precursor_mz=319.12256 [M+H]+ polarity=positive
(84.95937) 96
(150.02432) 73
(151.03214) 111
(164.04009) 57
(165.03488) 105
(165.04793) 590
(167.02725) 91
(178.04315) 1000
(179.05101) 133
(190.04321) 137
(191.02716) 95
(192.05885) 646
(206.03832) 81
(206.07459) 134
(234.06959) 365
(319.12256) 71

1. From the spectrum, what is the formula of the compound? C15H18N4O2S
2. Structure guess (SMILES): Cc1csc2c(N3CCOC(C(=O)NC4CC4)C3)ncnc12
3. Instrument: Orbitrap ID-X
4. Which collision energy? NCE 60
